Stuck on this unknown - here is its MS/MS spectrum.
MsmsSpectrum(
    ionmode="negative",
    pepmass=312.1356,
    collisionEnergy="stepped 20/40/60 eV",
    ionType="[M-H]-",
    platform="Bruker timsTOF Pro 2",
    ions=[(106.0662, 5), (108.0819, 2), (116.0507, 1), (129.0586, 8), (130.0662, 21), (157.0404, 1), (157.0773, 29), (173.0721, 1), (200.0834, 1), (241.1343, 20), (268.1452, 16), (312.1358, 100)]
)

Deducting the [M-H]- adduct from the precursor gives 312.1356 + 1.0073 = 313.1429 Da.
Neutral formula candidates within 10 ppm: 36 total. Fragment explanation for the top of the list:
C8H21FN7O3P +0.4 ppm, 99%
C17H19N3O3 +0.8 ppm, 100%
C11H20N7O2P +4.0 ppm, 100%
C15H18F3N3O +8.6 ppm, 84%
Result: C17H19N3O3 (+0.8 ppm, RDBE 10). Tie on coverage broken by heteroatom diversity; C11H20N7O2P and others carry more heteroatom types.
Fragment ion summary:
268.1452 C16H18N3O-, loss of carbon dioxide (CO2)
157.0773 C10H9N2-, loss of C7H9NO3
Annotated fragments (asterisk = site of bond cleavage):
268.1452 *C(C)(NC(=O)c1cnn(-c2ccccc2C)c1)C1CC1
157.0773 *c1cnn(-c2ccccc2C)c1
Assigned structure Cc1ccccc1-n1cc(C(=O)NC(C)(C(=O)O)C2CC2)cn1; molecular formula C17H19N3O3.
FYI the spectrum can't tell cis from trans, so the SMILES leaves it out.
